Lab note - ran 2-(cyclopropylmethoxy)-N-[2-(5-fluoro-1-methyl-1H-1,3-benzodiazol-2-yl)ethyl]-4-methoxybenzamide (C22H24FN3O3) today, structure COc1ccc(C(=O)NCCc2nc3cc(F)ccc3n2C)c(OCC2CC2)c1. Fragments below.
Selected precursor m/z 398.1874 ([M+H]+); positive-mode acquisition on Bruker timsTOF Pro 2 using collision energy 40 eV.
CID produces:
│ mass │ Relative intensity │
│ 248.155 │ 0.07 │
│ 231.130 │ 0.12 │
│ 220.088 │ 0.09 │
│ 219.130 │ 0.07 │
│ 205.086 │ 0.10 │
│ 194.109 │ 0.14 │
│ 177.083 │ 0.53 │
│ 165.083 │ 0.06 │
│ 163.040 │ 0.11 │
│ 151.040 │ 1.00 │
│ 149.097 │ 0.03 │
│ 121.065 │ 0.03 │
CCS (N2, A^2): 201.0
